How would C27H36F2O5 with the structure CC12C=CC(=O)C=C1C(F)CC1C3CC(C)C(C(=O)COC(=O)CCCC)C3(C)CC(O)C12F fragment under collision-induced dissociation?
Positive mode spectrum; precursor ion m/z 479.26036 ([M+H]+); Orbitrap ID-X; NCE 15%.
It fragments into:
57.06993 (65, C4H9+), 85.06493 (100, C5H9O+), 121.06510 (23, C8H9O+), 143.07074 (10, C7H11O3+), 169.06540 (9), 171.08127 (11), 183.08141 (11), 235.11295 (9), 277.16071 (8), 301.16052 (16), 319.17111 (25), 337.18167 (23), 355.19229 (34), 357.18838 (18, C19H27F2O4+), 375.19885 (31), 439.25058 (11, C27H35O5+)
